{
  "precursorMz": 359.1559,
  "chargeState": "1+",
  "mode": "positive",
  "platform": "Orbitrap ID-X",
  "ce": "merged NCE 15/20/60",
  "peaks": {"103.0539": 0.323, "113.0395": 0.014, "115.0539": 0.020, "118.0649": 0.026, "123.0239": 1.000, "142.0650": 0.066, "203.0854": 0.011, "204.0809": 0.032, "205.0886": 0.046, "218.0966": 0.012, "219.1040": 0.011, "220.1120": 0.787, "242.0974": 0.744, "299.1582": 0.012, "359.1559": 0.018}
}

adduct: [M+H]+
neutral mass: 358.1481
precursor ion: C23H20FN2O+
fragments: 242.0974 C15H13FNO+; 220.1120 C16H14N+; 123.0239 C7H4FO+
formula: C23H19FN2O
rdbe: 15
smiles: O=C(NCC(c1ccccc1)c1c[nH]c2ccccc12)c1ccccc1F
name: 2-fluoro-N-[2-(1H-indol-3-yl)-2-phenylethyl]benzamide
